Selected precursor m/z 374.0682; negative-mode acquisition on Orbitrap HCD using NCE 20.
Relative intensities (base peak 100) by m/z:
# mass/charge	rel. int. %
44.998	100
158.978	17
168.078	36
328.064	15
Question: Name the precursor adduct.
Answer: [M+HCOO]-
Question: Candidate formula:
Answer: C14H17Cl2N3O2
Question: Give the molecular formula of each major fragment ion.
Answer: 328.064 C14H16Cl2N3O2-, 168.078 C7H10N3O2-, 158.978 C7H5Cl2-
Question: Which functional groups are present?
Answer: lactam, urea, benzene ring, piperazine, aryl chloride
Question: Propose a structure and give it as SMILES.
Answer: CC(Cc1ccc(Cl)cc1Cl)NC(=O)N1CCNC(=O)C1
